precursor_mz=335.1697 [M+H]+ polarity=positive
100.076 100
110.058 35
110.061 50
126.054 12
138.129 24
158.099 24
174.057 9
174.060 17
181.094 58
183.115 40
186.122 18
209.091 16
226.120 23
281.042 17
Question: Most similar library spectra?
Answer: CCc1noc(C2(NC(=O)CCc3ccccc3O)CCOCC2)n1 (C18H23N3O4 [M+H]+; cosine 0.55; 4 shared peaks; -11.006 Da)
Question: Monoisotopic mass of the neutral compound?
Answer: 334.1617
Question: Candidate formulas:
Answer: C14H21F3N4O2 (+2.3 ppm), C14H27ClN4OS (+9.0 ppm), C17H18N8 (-9.0 ppm); 38 CHNOPSFCl formulas within 10 ppm
Question: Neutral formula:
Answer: C14H21F3N4O2
Question: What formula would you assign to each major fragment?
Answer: 209.091 C8H12F3N2O+; 181.094 C7H12F3N2+; 174.060 C7H8F2N2O+; 110.058 C6H8NO+; 100.076 C5H10NO+
Question: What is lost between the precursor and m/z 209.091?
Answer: C6H10N2O
Question: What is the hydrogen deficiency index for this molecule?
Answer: 5
Question: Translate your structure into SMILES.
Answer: Cc1nc(CNC(=O)N2CCN(CC(F)(F)F)C(C)C2)oc1C
Question: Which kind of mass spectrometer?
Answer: Bruker timsTOF Pro 2
Question: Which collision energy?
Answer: 40 eV
Question: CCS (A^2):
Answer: 177.2
